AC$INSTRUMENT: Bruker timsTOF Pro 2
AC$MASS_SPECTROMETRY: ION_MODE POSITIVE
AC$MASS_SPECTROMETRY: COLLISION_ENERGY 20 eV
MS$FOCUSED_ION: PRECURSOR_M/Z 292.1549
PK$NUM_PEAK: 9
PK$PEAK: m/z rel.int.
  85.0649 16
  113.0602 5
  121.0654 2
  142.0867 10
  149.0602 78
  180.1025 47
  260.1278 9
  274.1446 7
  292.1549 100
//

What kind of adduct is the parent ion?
[M+H]+
Empirical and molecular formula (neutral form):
C16H21NO4
In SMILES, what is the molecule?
COC(=O)c1ccc(CN(C)C(=O)C2CCOCC2)cc1
